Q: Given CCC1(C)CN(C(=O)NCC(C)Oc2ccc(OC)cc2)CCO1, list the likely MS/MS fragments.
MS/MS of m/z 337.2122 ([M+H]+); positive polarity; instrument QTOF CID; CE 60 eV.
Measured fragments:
70.030 (100)
70.066 (27)
74.061 (21)
84.082 (25)
87.081 (25)
88.040 (34)
112.113 (21)
130.123 (52)
